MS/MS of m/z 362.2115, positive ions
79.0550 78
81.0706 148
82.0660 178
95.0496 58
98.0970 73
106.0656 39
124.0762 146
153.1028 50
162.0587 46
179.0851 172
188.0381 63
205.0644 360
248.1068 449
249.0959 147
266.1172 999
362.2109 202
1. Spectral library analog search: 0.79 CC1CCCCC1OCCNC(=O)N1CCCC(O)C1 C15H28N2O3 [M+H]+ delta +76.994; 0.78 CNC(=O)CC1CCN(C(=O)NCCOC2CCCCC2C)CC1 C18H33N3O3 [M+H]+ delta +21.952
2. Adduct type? [M+H]+
3. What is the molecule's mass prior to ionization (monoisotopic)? 361.2035
4. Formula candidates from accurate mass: C16H31N3O4S (+1.9 ppm), C18H29F2NO4 (-6.2 ppm), C21H31NO2S (-9.2 ppm); 36 CHNOPSFCl formulas within 10 ppm
5. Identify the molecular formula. C16H31N3O4S
6. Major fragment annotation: 266.1172 C9H20N3O4S+, 248.1068 C9H18N3O3S+, 205.0644 C7H13N2O3S+
7. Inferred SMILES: NS(=O)(=O)CC1CCN(C(=O)NCCOC2CCCCCC2)CC1
8. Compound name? N-[2-(cycloheptyloxy)ethyl]-4-(sulfamoylmethyl)piperidine-1-carboxamide
9. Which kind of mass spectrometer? Bruker timsTOF Pro 2
10. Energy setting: 20/40/60 eV combined
11. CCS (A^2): 189.8
